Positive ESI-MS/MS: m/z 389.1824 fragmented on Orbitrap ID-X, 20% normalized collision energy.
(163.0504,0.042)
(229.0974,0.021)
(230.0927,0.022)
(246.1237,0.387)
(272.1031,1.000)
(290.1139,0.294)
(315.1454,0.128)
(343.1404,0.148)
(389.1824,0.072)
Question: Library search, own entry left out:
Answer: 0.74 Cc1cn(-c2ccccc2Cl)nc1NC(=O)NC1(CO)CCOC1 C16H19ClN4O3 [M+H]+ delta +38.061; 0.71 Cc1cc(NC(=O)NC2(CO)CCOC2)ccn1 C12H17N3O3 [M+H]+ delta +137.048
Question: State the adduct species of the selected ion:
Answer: [M+H]+
Question: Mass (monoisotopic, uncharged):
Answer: 388.1747
Question: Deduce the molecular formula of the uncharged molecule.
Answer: C19H24N4O5
Question: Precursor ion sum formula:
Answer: C19H25N4O5+
Question: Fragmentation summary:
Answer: 343.1404 C17H19N4O4+; 272.1031 C14H14N3O3+; 246.1237 C13H16N3O2+
Question: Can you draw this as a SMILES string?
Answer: CCOC(=O)C(C)NC(=O)N1CCC(n2c(=O)[nH]c3ccccc3c2=O)CC1
Question: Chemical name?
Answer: ethyl 2-(4-(2,4-dioxo-1,2-dihydroquinazolin-3(4H)-yl)piperidine-1-carboxamido)propanoate
